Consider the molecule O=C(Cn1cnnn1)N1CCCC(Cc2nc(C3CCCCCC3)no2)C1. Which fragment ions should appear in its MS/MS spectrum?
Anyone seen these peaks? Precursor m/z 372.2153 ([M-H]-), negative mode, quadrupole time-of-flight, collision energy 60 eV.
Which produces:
m/z 80.051,0.19 / 82.018,0.03 / 94.029,0.05 / 96.047,0.04 / 98.036,0.25 / 108.033,0.19 / 109.041,0.11 / 109.074,0.03 / 109.079,0.06 / 117.045,0.06 / 121.040,1.00 / 122.035,0.04 / 135.055,0.44 / 164.083,0.23 / 164.093,0.03 / 166.100,0.10 / 178.110,0.56 / 179.121,0.03
